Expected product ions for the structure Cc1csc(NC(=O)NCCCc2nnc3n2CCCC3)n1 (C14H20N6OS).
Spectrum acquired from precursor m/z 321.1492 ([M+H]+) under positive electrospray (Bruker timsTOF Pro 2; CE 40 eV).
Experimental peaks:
>30%: [164.1186 [C9H14N3+],207.1243 [C10H15N4O+]]
5-30%: [122.0716 [C6H8N3+],141.0120 [C5H5N2OS+],181.1447 [C9H17N4+]]
CCS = 174.6
